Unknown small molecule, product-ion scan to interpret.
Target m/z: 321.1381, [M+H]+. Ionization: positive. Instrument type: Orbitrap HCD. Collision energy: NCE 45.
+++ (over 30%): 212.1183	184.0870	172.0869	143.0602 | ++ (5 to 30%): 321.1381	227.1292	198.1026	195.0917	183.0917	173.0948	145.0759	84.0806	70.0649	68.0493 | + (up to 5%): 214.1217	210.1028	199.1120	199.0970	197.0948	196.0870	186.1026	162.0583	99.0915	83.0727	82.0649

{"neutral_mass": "320.1307", "precursor_ion": "C15H21N4O2S+", "fragments": "212.1183 C13H14N3+, 172.0869 C10H10N3+, 143.0602 C9H7N2+", "diagnostic_ions": "70.0649 = pyrrolinium (proline/pyrrolidine immonium)", "formula": "C15H20N4O2S", "rdbe": "8", "groups": "aniline nitrogen; sulfonamide; benzene ring; pyrrolidine", "smiles": "Cc1nc2ccccc2nc1N1CCC(N(C)S(C)(=O)=O)C1"}
